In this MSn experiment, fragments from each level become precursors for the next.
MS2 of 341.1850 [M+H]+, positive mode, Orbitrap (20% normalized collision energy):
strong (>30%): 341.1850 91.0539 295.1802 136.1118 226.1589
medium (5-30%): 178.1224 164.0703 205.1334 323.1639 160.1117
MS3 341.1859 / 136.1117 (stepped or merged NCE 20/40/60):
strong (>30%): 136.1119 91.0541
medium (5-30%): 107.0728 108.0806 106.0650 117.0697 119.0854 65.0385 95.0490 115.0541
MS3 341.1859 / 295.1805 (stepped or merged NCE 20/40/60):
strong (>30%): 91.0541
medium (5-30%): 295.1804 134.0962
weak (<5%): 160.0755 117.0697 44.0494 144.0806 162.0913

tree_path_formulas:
C20H25N2O3+, minus C11H11NO3 gives C9H14N+
C20H25N2O3+, minus CH2O2 gives C19H23N2O+
Question: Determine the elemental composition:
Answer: C20H24N2O3
Question: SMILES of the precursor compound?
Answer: CCc1cccc(C)c1NC(=O)CC(NCc1ccccc1)C(=O)O
